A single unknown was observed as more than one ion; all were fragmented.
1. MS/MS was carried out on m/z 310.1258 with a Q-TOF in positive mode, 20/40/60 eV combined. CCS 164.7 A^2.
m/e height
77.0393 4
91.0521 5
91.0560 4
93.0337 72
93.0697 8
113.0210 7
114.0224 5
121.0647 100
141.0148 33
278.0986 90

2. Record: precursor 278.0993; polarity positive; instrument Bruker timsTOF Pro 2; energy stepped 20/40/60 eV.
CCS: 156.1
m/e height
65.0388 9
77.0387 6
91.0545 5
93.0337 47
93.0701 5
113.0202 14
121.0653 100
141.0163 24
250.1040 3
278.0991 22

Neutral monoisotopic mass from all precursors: 309.1185 from 310.1258 as [M+H]+; 309.1182 from 278.0993 as [M+H-CH3OH]+.
{"formula": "C16H17F2NO3", "fragments": "from the [M+H]+ precursor, 278.0986 C15H14F2NO2+, 141.0148 C7H3F2O+, 121.0647 C8H9O+, 93.0697 C7H9+, 93.0337 C6H5O+", "name": "methyl 3-(2,3-difluorobenzamido)bicyclo[2.2.1]heptane-2-carboxylate", "smiles": "COC(=O)C1C2CCC(C2)C1NC(=O)c1cccc(F)c1F"}
